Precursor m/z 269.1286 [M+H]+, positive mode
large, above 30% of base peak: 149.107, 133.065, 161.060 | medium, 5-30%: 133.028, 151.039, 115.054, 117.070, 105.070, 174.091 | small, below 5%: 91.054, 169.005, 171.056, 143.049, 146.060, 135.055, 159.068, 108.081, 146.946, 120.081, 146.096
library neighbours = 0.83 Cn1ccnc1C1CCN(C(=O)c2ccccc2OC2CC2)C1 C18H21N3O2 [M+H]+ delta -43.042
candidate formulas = C16H16N2O2 (+0.5 ppm), C9H16N8S (-2.0 ppm), C13H20ClF3 (+2.8 ppm), C11H19F3N2S (-2.9 ppm); 10 CHNOPSFCl formulas within 5 ppm
formula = C16H16N2O2
fragments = 174.091 C11H12NO+; 161.060 C10H9O2+; 133.065 C9H9O+; 133.028 C8H5O2+; 117.070 C9H9+; 115.054 C9H7+; 105.070 C8H9+; 91.054 C7H7+
groups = amide, benzene ring, pyridine
smiles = CN(C(=O)c1ccccc1OC1CC1)c1ccccn1
instrument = Orbitrap ID-X
collision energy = 30% (normalized)
